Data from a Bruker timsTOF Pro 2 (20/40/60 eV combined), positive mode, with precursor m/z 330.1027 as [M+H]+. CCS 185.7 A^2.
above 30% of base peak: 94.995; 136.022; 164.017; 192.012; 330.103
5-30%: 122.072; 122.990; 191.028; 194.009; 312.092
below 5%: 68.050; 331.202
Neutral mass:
329.0946
Label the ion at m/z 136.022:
C7H6NS+
Which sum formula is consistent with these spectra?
C15H15N5O2S
Structure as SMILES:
Cc1nc(-c2cc(C(=O)NCc3nc(C4CC4)n[nH]3)co2)cs1
